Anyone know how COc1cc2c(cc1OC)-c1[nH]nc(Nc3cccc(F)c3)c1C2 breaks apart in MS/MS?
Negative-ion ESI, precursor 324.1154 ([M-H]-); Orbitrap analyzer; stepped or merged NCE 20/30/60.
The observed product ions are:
strong (>30%): 294.0665 [C16H9FN3O2-] 309.0898 [C17H12FN3O2-] 324.1133 [C18H15FN3O2-]
medium (5-30%): 171.0312 210.0709 237.0578 238.0657 265.0527 266.0715
weak (<5%): 135.0354 184.0264 280.0772
